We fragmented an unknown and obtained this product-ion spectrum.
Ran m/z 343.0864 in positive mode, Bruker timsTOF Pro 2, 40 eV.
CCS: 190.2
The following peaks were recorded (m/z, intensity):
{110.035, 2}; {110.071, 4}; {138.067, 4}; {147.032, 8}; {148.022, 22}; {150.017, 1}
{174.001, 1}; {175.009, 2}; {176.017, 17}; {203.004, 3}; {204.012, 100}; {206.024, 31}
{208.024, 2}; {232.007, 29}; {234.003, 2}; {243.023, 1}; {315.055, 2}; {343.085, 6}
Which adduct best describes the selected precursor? [M+H]+. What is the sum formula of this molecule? C16H14N4O3S. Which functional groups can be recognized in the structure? amide; benzene ring; pyrazole; thiazole. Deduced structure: CCn1cc(NC(=O)c2cnc(-c3ccc4c(c3)OCO4)s2)cn1.
